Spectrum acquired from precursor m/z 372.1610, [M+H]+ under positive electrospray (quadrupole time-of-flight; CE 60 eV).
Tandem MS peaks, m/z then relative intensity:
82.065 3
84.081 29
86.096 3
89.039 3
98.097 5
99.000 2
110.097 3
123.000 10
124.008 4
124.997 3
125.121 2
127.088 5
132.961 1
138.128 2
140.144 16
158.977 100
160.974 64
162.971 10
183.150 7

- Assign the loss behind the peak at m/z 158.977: C11H23N3O
- What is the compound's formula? C18H27Cl2N3O
- Can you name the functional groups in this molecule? tertiary amine; urea; benzene ring; piperidine; aryl chloride
- What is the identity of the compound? 1-[(2,3-dichlorophenyl)methyl]-1-methyl-3-[1-(2-methylpropyl)piperidin-4-yl]urea
- Write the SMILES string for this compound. CC(C)CN1CCC(NC(=O)N(C)Cc2cccc(Cl)c2Cl)CC1
